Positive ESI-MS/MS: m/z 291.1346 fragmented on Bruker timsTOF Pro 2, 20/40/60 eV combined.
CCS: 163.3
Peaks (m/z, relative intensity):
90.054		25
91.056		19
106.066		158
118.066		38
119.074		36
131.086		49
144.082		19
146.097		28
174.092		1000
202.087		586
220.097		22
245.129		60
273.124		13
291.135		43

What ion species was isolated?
[M+H]+
How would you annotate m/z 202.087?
C12H12NO2+
Neutral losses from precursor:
CH2O2 (formic acid (or H2O + CO)) to 245.129
Based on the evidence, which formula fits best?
C15H18N2O4
Ring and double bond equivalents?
8
Detected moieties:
carboxylic acid; amide; lactam; benzene ring
Enter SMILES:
CC(NC(=O)Cc1ccc(N2CCCC2=O)cc1)C(=O)O
